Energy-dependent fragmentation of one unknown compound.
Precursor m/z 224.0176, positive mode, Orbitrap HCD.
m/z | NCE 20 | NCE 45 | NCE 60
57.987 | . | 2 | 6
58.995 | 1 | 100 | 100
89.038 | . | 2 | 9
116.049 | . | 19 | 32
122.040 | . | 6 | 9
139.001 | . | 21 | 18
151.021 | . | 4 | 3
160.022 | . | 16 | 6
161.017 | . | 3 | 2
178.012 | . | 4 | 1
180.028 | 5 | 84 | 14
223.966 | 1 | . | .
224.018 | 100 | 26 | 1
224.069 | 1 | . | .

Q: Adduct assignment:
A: [M+H]+
Q: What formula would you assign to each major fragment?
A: 180.028 C9H7FNS+; 160.022 C9H6NS+
Q: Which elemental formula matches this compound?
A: C10H6FNO2S
Q: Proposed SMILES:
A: O=C(O)c1cnc(-c2ccccc2F)s1
